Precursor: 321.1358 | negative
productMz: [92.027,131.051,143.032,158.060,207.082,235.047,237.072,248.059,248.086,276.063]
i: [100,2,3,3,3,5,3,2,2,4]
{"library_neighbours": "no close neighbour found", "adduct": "[M-H]-", "formula": "C18H18N4O2", "fragments": "276.063 C15H8N4O2-", "smiles": "N(C(=O)c1cccc(OCC)c1)c1cccc(-c2ncn(C)n2)c1", "name": "3-ethoxy-N-[3-(1-methyl-1H-1,2,4-triazol-3-yl)phenyl]benzamide", "instrument": "Bruker timsTOF Pro 2", "collision_energy": "60 eV", "ccs": "190.7"}
